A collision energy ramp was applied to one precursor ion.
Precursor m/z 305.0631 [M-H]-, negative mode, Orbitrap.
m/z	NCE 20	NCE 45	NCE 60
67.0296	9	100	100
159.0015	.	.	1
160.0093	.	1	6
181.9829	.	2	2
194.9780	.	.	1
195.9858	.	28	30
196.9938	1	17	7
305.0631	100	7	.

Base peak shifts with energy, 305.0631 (C14H14ClN4S-) first, then 67.0296 (C3H3N2-) at the top of the ramp.
Question: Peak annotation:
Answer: 196.9938 C8H6ClN2S-; 195.9858 C8H5ClN2S-; 67.0296 C3H3N2-
Question: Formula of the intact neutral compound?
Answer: C14H15ClN4S
Question: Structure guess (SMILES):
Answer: Cc1cc(Cl)cc2sc(NCCCn3ccnc3)nc12
